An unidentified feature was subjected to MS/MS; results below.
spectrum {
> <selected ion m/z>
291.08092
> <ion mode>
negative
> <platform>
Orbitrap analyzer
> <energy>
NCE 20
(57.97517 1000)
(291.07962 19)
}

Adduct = [M-H]-
Formula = C14H16N2O3S
Name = (S)-Monastrol
Smiles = Oc1cccc(C2N=C(S)NC(C)=C2C(=O)OCC)c1
